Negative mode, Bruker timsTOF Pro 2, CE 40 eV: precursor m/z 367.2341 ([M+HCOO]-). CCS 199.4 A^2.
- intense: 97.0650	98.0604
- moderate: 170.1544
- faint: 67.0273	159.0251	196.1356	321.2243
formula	C17H30N4O2
precursor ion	C18H31N4O4-
fragments	170.1544 C10H20NO-, 98.0604 C5H8NO-, 97.0650 C6H9O-
groups	alcohol; urea; pyrazole
name	1-{1-[1-(hydroxymethyl)cyclopentyl]-2-methylpropyl}-3-[1-(1H-pyrazol-1-yl)propan-2-yl]urea
smiles	CC(Cn1cccn1)NC(=O)NC(C(C)C)C1(CO)CCCC1
